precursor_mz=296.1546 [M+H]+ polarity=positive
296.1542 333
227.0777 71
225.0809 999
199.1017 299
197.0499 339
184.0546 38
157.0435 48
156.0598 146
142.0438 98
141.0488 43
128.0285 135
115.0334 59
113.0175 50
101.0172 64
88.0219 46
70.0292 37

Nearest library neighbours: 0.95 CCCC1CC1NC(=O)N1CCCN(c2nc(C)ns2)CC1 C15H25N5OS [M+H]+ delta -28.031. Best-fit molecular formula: C13H21N5OS. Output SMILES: Cc1nsc(N2CCCN(C(=O)NC3CC3C)CC2)n1. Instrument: Bruker timsTOF Pro 2. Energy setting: 20/40/60 eV combined. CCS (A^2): 161.4.
